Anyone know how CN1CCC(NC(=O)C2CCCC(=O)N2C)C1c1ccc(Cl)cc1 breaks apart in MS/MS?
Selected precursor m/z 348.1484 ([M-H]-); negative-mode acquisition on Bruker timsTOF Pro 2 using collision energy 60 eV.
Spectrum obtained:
MZ: [111.001,112.077,120.045,124.076,149.110,154.086,181.097,181.103]
h: [100,33,10,21,9,20,62,24]
ann: ["C6H4Cl-","C6H10NO-","C7H6NO-","C7H10NO-",null,"C8H12NO2-","C9H13N2O2-",null]
CCS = 186.6
